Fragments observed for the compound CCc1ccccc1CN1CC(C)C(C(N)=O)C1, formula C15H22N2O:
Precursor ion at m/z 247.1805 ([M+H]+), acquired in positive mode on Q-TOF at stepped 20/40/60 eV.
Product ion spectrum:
s, > 30 %: [247.181,119.087,91.055]
m, 5–30 %: [230.155,127.087,117.071,115.055,104.063,103.055,77.040]
w, ≤ 5 %: [93.071]
